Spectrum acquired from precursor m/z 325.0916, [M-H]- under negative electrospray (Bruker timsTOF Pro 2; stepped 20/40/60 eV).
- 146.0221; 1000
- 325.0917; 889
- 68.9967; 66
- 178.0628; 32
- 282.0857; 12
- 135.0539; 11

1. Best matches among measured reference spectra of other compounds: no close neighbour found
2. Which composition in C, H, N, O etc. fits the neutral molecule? C14H13F3N4O2
3. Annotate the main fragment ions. 178.0628 C8H8N3O2-, 146.0221 C6H3F3N-, 68.9967 CF3-
4. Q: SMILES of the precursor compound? O=C(NCc1cc2n(n1)CCCO2)c1ccc(C(F)(F)F)nc1
